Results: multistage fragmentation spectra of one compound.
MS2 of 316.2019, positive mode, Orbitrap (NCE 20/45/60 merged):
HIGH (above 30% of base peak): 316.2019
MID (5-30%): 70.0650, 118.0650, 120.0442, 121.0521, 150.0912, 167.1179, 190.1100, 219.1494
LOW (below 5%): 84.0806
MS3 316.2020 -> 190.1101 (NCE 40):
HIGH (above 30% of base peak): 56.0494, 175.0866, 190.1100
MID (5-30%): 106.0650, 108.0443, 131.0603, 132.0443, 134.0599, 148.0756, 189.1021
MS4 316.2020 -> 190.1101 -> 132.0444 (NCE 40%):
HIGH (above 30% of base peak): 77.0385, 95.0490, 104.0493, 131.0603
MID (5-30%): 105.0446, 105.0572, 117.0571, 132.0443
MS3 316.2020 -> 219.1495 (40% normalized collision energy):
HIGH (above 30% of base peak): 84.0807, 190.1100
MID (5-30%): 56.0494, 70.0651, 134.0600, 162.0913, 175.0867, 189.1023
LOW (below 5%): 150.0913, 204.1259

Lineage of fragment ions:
C18H26N3O2+ -(C7H12NO)-> C11H14N2O+ -(C3H8N)-> C8H6NO+
C18H26N3O2+ -(C5H7NO)-> C13H19N2O+
ADDUCT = [M+H]+
FORMULA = C18H25N3O2
SMILES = COc1ccccc1N1CCN(C2CCN(C3CC3)C2=O)CC1
NAME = 1-cyclopropyl-3-[4-(2-methoxyphenyl)piperazin-1-yl]pyrrolidin-2-one
